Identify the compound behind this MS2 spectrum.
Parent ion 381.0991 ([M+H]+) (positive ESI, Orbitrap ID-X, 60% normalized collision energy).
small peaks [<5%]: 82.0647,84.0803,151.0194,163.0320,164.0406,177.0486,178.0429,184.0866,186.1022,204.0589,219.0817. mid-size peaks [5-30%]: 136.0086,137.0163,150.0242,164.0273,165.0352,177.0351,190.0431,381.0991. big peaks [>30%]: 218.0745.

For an [M+H]+ ion, the uncharged species has mass 381.0991 - 1.0073 = 380.0918 Da.
84 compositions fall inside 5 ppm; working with C17H15F3N4OS (-0.1 ppm; RDBE 11).
MS2 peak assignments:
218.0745 C11H12N3S+, loss of C6H4F3NO
190.0431 C9H8N3S+, loss of C8H8F3NO
165.0352 C7H7N3S+, loss of C10H9F3NO
164.0273 C7H6N3S+, loss of C10H10F3NO
137.0163 C6H5N2S+, loss of C11H11F3N2O
Spectrum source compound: FC(F)(F)c1cccc(OCC2CCN(c3nc4cnccc4s3)C2)n1, C17H15F3N4OS.
